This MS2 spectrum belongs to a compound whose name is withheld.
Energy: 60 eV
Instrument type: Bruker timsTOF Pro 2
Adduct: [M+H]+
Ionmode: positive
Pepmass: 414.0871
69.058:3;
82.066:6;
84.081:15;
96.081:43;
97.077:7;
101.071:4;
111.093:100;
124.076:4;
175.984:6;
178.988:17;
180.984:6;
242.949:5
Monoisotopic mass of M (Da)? 413.0788
Elemental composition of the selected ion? C15H20ClF3N3O3S+
Interpret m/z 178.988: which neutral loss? C8H17N3O3S
Formula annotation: C15H19ClF3N3O3S
In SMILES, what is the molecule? CNC(=O)CN1CCC(NS(=O)(=O)c2ccc(Cl)cc2C(F)(F)F)CC1
